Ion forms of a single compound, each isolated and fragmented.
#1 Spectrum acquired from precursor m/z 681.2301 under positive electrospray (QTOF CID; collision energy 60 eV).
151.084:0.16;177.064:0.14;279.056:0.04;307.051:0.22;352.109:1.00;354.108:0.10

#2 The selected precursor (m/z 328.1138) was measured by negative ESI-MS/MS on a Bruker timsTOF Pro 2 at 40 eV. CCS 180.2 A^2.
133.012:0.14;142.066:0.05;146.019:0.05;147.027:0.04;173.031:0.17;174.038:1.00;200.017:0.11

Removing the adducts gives 329.1204 from 681.2301 as [2M+Na]+, 329.1211 from 328.1138 as [M-H]-.
- MolecularFormula: C17H19N3O2S
- Assign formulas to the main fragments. from the [M-H]- precursor, 200.017 C11H6NOS-, 174.038 C10H8NS-, 173.031 C10H7NS-
- What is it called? N,N-dimethyl-1-[2-(4-phenyl-1,3-thiazol-2-yl)acetamido]cyclopropane-1-carboxamide
- Translate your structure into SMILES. C(=O)(Cc1nc(-c2ccccc2)cs1)NC1(C(=O)N(C)C)CC1
